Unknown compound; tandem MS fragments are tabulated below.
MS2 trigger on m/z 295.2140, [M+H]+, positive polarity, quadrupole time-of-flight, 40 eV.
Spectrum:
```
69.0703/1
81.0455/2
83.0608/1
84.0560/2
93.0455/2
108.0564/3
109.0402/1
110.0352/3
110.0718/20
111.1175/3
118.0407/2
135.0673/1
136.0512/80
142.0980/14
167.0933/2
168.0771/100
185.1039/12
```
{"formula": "C15H26N4O2", "smiles": "COCCn1ccc(NC(=O)NC2CCC(C)(C)CC2)n1", "name": "1-(4,4-dimethylcyclohexyl)-3-[1-(2-methoxyethyl)-1H-pyrazol-3-yl]urea"}
